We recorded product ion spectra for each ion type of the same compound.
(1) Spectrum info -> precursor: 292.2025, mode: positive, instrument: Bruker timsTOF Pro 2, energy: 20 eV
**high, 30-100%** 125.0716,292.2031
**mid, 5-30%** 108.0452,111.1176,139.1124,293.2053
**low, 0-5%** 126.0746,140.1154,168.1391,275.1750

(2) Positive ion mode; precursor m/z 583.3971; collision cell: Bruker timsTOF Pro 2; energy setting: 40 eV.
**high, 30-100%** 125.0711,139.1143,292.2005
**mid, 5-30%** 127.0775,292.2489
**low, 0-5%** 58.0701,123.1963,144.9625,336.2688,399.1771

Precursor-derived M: 291.1952 from 292.2025 as [M+H]+, 291.1949 from 583.3971 as [2M+H]+.
- Deduce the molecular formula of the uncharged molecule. C16H25N3O2
- Fragmentation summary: from the [2M+H]+ precursor, 292.2005 C16H26N3O2+; 125.0711 C6H9N2O+
- Deduced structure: NCC(C(=O)NCc1cncc(O)c1)C1CCCCCC1
